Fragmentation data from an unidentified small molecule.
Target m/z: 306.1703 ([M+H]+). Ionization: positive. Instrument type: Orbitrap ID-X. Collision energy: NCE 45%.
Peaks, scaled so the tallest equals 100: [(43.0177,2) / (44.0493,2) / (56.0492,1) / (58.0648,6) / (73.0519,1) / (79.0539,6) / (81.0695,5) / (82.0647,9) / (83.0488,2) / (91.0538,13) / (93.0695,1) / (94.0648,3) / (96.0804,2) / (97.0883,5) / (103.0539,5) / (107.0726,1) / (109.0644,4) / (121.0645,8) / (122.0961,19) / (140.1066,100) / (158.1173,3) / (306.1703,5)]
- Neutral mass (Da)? 305.1627
- Ion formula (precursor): C17H24NO4+
- Annotated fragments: 140.1066 C8H14NO+, 122.0961 C8H12N+, 121.0645 C8H9O+, 91.0538 C7H7+, 82.0647 C5H8N+
- formula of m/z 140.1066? C8H14NO+
- Which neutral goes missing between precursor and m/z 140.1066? C9H10O3
- Anything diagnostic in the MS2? 91.0538 = benzyl/tropylium
- what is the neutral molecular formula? C17H23NO4
- Index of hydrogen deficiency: 7
- Chemotaxonomic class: Alkaloids and derivatives > Tropane alkaloids
- Biosynthetic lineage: Alkaloids; Ornithine alkaloids; Tropane alkaloids
- Substructures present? ester, alcohol, tertiary amine, benzene ring, piperidine, pyrrolidine
- Give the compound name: anisodamine
- Resolved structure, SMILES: c1cccc(C(CO)C(=O)OC2CC3CC(O)C(C2)N3C)c1
- What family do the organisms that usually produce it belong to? Solanaceae
